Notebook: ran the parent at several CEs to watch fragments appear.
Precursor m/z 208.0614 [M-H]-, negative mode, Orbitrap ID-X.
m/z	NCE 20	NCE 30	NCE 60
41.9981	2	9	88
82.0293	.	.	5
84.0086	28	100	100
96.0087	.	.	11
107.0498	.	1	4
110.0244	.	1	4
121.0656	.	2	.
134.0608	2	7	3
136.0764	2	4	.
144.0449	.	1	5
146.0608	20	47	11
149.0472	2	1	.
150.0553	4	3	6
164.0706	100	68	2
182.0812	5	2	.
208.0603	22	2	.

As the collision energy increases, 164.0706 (C9H10NO2-) gives way to 84.0086 (C3H2NO2-) as the dominant ion.
Top-ranked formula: C10H11NO4. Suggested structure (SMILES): O=C(O)CN1C(=O)C2CC=CCC2C1=O.
